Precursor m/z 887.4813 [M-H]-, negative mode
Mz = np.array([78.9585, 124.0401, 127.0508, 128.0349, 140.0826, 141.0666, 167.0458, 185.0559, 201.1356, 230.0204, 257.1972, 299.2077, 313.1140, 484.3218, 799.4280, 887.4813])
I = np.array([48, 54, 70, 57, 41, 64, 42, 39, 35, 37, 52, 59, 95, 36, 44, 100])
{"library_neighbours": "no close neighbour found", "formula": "C38H68N10O14", "fragments": "799.4280 C34H59N10O12-; 299.2077 C14H27N4O3-; 128.0349 C5H6NO3-; 127.0508 C5H7N2O2-", "smiles": "CC(=O)NC(CC(C)C)C(=O)NC(CCCCN)C(=O)NC(CCCCN)C(=O)NC(C(=O)NC(CCC(=O)O)C(=O)NC(C(=O)NC(CCC(N)=O)C(=O)O)C(C)O)C(C)O", "instrument": "Orbitrap ID-X, MSn scans merged into one pseudo-MS2", "collision_energy": "merged NCE 20/30/40/60"}
